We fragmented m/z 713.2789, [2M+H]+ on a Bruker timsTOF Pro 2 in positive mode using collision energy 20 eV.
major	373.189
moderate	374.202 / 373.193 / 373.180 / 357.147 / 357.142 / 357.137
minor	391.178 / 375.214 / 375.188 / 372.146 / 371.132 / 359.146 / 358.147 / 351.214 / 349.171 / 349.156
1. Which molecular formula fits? C19H20N2O5
2. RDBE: 11
